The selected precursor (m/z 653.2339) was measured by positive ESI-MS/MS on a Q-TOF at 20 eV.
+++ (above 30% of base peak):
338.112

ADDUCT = [2M+Na]+
FORMULA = C16H17N3O4
RDBE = 10
